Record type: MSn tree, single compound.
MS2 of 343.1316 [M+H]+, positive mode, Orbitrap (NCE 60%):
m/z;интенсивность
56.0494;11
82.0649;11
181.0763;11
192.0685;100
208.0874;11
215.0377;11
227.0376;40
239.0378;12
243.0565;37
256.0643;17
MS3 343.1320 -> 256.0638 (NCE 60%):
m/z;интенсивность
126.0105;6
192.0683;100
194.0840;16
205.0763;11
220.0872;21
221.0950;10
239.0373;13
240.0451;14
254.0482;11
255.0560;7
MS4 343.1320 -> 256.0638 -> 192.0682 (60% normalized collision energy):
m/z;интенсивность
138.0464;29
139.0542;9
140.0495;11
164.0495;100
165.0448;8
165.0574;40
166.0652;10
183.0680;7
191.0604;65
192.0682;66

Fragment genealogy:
C18H20ClN4O+ -(C4H9NO)-> C14H11ClN3+ -(CH3ClN)-> C13H8N2+
Q: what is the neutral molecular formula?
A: C18H19ClN4O
Q: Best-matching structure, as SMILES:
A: C[N+]1([O-])CCN(C2=Nc3cc(Cl)ccc3Nc3ccccc32)CC1
Q: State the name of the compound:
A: Clozapine N-oxide
